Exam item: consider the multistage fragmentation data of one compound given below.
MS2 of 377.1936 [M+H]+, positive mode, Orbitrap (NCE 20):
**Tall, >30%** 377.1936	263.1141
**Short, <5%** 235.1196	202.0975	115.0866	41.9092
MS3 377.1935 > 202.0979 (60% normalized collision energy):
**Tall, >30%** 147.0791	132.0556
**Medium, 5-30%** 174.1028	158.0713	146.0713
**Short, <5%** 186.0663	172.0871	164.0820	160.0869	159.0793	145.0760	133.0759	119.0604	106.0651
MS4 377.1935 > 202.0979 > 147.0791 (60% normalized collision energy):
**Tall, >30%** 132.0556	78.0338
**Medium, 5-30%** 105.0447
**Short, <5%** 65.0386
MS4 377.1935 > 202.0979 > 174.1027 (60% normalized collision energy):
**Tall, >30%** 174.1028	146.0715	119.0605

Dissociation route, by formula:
C17H25N6O4+ -(C6H13N3O3)-> C11H12N3O+ -(C3H3O)-> C8H9N3+
C17H25N6O4+ -(C6H13N3O3)-> C11H12N3O+ -(CO)-> C10H12N3+
Question: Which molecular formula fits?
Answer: C17H24N6O4
Question: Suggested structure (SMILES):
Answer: Cn1cncc1CC(NC(=O)C1CCC(=O)N1)C(=O)N1CCCC1C(N)=O
